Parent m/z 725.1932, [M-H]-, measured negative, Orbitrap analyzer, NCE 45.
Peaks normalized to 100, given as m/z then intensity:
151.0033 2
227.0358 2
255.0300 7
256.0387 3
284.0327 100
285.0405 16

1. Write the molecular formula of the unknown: C32H38O19
2. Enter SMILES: CC1OC(OCC2OC(Oc3c(-c4ccc(O)cc4)oc4cc(O)cc(O)c4c3=O)C(OC3OCC(O)C(O)C3O)C(O)C2O)C(O)C(O)C1O
3. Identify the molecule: Camelliaside B
